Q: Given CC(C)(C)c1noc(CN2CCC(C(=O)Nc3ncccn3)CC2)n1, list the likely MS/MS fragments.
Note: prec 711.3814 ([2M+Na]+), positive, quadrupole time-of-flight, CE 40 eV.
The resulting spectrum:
219.1243 : 15.1 / 241.1065 : 30.0 / 311.1228 : 4.0 / 367.1859 : 100.0
